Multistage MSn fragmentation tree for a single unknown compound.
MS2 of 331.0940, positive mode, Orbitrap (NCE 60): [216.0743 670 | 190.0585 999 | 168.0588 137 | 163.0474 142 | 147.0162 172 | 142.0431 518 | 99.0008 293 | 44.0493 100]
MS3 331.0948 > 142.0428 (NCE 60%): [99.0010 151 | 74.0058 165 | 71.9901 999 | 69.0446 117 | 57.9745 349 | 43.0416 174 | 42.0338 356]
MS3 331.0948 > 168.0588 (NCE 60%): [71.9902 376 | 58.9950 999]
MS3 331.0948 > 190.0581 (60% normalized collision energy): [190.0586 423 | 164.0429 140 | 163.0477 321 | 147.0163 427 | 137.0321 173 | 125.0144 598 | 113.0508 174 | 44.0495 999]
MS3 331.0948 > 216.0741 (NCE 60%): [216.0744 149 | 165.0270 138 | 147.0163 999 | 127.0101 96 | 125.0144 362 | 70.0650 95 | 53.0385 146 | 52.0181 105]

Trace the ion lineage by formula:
C12H14F3N6S+ -(C7H6F3N3)-> C5H8N3S+
C12H14F3N6S+ -(C5H4F3N3)-> C7H10N3S+
C12H14F3N6S+ -(C5H7N3S)-> C7H7F3N3+
C12H14F3N6S+ -(C3H5N3S)-> C9H9F3N3+
- Which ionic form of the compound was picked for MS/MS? [M+H]+
- Assigned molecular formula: C12H13F3N6S
- Structure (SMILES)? Cc1nnc(N2CCN(c3cc(C(F)(F)F)ncn3)CC2)s1
